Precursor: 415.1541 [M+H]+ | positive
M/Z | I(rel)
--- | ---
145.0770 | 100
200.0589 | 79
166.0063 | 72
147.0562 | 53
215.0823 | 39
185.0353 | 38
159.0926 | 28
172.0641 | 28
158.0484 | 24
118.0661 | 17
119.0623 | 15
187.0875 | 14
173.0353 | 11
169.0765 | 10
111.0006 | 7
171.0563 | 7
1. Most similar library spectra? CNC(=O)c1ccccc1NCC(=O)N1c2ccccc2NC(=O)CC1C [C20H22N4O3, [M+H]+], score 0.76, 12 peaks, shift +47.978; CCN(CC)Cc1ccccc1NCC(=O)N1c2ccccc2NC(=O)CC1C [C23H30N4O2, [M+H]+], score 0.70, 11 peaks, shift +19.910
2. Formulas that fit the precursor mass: C15H28Cl2F4N2O2 (+1.0 ppm), C21H23ClN4O3 (+2.3 ppm), C15H22N6O8 (-7.5 ppm), C18H25Cl2FN6 (-8.1 ppm), C21H20F2N4O3 (-8.5 ppm); 177 CHNOPSFCl formulas within 10 ppm
3. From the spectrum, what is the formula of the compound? C21H23ClN4O3
4. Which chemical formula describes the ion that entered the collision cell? C21H24ClN4O3+
5. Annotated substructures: amide, lactam, aniline nitrogen, benzene ring, aryl chloride
6. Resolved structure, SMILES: CCNC(=O)c1ccc(Cl)cc1NCC(=O)N1c2ccccc2NC(=O)CC1C
7. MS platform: Bruker timsTOF Pro 2
8. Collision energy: 60 eV
9. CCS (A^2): 195.3
